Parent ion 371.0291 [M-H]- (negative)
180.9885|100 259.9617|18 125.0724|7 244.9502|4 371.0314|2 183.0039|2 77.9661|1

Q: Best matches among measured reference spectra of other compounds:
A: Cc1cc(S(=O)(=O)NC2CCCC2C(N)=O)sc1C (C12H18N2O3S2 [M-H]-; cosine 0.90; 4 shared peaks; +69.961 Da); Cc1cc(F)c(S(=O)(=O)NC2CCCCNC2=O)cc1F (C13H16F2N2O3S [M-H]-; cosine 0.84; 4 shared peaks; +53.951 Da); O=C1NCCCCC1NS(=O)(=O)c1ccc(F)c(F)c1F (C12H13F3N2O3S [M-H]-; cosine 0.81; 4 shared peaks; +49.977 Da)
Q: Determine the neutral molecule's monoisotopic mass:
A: 372.0369
Q: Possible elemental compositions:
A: C15H17ClN2O3S2 (-1.4 ppm), C8H20Cl2FN4O3PS (+2.4 ppm), C15H20Cl2F2S2 (+3.3 ppm), C16H12F4N2S2 (-3.8 ppm), C16H15ClFO5P (+9.2 ppm); 200 CHNOPSFCl formulas within 10 ppm
Q: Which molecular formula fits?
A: C15H17ClN2O3S2
Q: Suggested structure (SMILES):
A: Cc1sc2ccc(Cl)cc2c1S(=O)(=O)NC1CCCCNC1=O
Q: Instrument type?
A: Bruker timsTOF Pro 2
Q: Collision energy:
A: 40 eV
Q: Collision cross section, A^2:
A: 176.4
